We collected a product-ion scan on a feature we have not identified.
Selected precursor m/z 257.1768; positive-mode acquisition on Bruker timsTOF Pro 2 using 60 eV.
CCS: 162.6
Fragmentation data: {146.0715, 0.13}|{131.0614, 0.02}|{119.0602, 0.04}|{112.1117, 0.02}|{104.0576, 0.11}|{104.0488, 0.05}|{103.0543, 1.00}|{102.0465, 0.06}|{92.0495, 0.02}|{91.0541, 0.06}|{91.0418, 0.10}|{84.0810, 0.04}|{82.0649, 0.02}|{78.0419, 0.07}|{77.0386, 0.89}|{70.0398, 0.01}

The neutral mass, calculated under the [M+H]+ assumption, is 257.1768 - 1.0073 = 256.1695 Da.
A 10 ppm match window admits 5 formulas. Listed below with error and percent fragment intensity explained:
C12H21FN4O -1.6 ppm, 46%
C15H20N4 +2.8 ppm, 90%
C14H25ClN2 -4.3 ppm, 2%
C9H22F2N4O2 -6.1 ppm, 0%
C14H24O4 +8.1 ppm, 0%
The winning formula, C15H20N4, shows a +2.8 ppm deviation and RDBE 8.
Identify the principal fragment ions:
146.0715 C8H8N3+, loss of C7H13N
84.0810 C5H10N+, loss of C10H11N3
77.0386 C6H5+, loss of C9H16N4; phenyl
Give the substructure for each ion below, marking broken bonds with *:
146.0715 *c1ncn(-c2ccccc2)n1
77.0386 *c1ccccc1
The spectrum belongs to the C15H20N4 compound c1ccccc1-n1cnc(CN(CC)CC2CC2)n1.
